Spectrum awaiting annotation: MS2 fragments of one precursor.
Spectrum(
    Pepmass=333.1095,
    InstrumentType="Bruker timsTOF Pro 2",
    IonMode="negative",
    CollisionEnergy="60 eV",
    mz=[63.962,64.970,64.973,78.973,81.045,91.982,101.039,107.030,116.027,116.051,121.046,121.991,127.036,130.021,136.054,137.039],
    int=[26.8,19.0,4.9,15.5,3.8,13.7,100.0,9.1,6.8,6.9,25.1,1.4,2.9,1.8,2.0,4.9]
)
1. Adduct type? [M-H]-
2. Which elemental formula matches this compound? C14H20F2N2O3S
3. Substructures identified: tertiary amine, sulfonamide, benzene ring, morpholine
4. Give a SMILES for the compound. C1C(CNS(=O)(=O)Cc2ccc(C(F)F)cc2)OCCN1C
5. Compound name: 1-[4-(difluoromethyl)phenyl]-N-[(4-methylmorpholin-2-yl)methyl]methanesulfonamide
